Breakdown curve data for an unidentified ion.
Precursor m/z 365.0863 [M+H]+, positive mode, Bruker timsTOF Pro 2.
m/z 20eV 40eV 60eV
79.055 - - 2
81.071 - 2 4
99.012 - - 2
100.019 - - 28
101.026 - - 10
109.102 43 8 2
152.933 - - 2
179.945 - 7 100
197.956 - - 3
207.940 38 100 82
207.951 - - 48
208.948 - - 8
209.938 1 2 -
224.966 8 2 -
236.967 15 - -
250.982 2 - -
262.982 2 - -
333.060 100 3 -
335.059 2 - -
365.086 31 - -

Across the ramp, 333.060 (C16H18BrN2O+) is the base peak at the low end and 179.945 (C7H3BrN+) at the high end.
Note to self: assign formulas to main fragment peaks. 333.060 C16H18BrN2O+; 236.967 C9H6BrN2O+; 207.951 C9H5BrO+; 207.940 C8H3BrNO+; 179.945 C7H3BrN+; 109.102 C8H13+; 100.019 C7H2N+. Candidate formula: C17H21BrN2O2. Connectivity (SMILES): O(C)CC1(CCC)CCCN1C(=O)c1cccc(C#N)c1Br.
